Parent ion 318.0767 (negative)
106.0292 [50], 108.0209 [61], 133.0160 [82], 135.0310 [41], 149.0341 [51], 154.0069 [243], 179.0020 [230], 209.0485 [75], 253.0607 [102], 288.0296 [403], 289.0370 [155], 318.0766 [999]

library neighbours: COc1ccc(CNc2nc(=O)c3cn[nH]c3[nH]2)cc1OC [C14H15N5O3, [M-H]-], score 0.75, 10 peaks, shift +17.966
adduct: [M-H]-
formula: C14H14ClN5O2
precursor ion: C14H13ClN5O2-
fragments: 289.0370 C12H8ClN5O2-; 288.0296 C12H7ClN5O2-; 253.0607 C12H7N5O2-; 154.0069 C7H5ClNO-; 133.0160 C5HN4O-
smiles: CCOc1ccc(CNc2nc(=O)c3cn[nH]c3[nH]2)cc1Cl
name: 6-{[(3-chloro-4-ethoxyphenyl)methyl]amino}-1H,4H,7H-pyrazolo[3,4-d]pyrimidin-4-one
instrument: Bruker timsTOF Pro 2
collision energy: 20/40/60 eV combined
ccs: 178.8
